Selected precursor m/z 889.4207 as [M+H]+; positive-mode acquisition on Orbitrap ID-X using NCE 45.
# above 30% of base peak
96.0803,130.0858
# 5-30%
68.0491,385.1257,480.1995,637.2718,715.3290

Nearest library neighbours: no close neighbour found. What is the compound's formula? C49H54F2N8O6. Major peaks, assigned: 130.0858 C6H12NO2+. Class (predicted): Benzenoids > Fluorenes. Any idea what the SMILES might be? COC(=O)NC(C(=O)N1CC2(CC2)CC1c1ncc(-c2ccc3c(c2)C(F)(F)c2cc(-c4ccc5nc(C6C7CCC(C7)N6C(=O)C(NC(=O)OC)C(C)C)[nH]c5c4)ccc2-3)[nH]1)C(C)C. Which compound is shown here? Ledipasvir.
